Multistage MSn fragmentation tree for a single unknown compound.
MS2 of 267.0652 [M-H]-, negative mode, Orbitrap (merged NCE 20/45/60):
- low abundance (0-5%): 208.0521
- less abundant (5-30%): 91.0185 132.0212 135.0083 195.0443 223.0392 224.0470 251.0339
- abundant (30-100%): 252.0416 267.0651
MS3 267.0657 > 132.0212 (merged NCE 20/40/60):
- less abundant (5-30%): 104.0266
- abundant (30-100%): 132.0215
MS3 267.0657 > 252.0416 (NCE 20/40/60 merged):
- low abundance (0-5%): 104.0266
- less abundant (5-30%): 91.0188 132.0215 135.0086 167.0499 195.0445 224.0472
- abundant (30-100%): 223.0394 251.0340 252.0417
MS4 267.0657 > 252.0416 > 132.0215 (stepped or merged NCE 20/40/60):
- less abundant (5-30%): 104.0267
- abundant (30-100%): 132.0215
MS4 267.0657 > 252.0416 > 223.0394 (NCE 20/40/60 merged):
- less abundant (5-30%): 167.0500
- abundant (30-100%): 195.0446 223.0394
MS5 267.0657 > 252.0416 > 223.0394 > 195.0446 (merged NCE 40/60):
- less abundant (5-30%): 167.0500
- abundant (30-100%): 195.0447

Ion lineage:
C16H11O4- -(C8H7O2)-> C8H4O2-
C16H11O4- -(CH3)-> C15H8O4- -(C7H4O2)-> C8H4O2-
C16H11O4- -(CH3)-> C15H8O4- -(CHO)-> C14H7O3- -(CO)-> C13H7O2-
Formula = C16H12O4
Np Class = Shikimates and Phenylpropanoids / Isoflavonoids
Name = formononetin
Smiles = c1(=O)c(-c2ccc(OC)cc2)coc2cc(O)ccc12
